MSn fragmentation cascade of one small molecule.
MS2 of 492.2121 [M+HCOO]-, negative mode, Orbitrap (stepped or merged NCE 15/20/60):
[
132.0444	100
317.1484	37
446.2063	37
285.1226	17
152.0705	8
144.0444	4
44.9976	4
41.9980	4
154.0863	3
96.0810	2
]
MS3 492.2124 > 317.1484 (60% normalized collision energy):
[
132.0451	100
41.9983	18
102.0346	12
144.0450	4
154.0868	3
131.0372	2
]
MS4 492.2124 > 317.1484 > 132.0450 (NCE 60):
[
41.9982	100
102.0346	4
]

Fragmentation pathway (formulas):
C27H30N3O6- -(C10H9NO2)-> C17H21N2O4- -(C9H15NO3)-> C8H6NO-
Question: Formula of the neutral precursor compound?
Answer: C26H29N3O4
Question: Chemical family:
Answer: Organic acids and derivatives / Carboxylic acids and derivatives
Question: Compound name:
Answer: EiM08-03966
Question: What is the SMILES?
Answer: COC(=O)C(Cc1c[nH]c2ccccc12)NC(=O)C(CC(C)C)N1Cc2ccccc2C1=O
